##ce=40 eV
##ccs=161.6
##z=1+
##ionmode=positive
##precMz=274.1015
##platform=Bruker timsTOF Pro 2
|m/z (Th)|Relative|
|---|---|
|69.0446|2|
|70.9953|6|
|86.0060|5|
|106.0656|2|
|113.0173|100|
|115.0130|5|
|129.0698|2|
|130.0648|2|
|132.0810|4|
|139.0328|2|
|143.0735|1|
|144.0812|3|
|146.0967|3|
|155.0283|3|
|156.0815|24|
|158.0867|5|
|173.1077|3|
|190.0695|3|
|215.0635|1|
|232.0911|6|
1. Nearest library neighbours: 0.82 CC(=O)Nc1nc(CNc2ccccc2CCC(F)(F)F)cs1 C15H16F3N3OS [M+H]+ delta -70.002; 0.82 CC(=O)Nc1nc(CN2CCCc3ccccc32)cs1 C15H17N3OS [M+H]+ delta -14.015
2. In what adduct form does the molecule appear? [M+H-CH3OH]+
3. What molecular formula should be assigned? C15H19N3O2S
4. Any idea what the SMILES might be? N(Cc1csc(NC(C)=O)n1)c1cccc(C(C)OC)c1
